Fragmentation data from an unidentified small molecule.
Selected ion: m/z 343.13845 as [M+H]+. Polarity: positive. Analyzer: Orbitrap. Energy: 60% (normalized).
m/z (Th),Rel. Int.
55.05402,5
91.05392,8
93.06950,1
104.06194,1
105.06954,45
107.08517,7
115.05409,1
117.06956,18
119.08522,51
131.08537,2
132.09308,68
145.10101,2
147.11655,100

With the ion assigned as [M+H]+, the free molecule has mass 343.13845 - 1.0073 = 342.1312.
Searched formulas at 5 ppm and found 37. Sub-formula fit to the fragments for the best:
C18H19FN4S -0.8 ppm, 100%
C16H22O8 -0.9 ppm, 100%
C19H25Cl2F -1.6 ppm, 100%
C13H14N10O2 +3.1 ppm, 100%
Coverage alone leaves C18H19FN4S and C16H22O8 tied. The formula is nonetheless C18H19FN4S (-0.8 ppm, RDBE 11).
Explaining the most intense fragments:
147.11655 C11H15+, loss of C7H5FN4S
119.08522 C9H11+, loss of C9H9FN4S
117.06956 C9H9+, loss of C9H11FN4S
91.05392 C7H7+, loss of C11H13FN4S; benzyl/tropylium
55.05402 C4H7+, loss of C14H13FN4S
This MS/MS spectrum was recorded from CC(C)(C)c1ccc(CSc2nnnn2-c2ccccc2F)cc1, which has the formula C18H19FN4S.
